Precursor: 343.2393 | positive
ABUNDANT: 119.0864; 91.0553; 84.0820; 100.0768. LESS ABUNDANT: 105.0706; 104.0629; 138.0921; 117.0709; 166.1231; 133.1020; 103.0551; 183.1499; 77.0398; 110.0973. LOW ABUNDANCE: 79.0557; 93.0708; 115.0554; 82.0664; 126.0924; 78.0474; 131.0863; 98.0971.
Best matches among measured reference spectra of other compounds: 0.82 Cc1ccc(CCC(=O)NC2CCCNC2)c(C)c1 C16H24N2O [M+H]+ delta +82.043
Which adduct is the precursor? [M+H]+
Deduce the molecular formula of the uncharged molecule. C21H30N2O2
Identify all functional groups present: amide; lactam; benzene ring; piperidine
Predicted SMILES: CCc1ccc(CCC(=O)N2CCC(N3CCCCC3=O)CC2)cc1
Structure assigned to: 1'-[3-(4-ethylphenyl)propanoyl]-[1,4'-bipiperidin]-2-one
MS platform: Bruker timsTOF Pro 2
Which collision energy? 60 eV
Collision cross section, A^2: 187.6
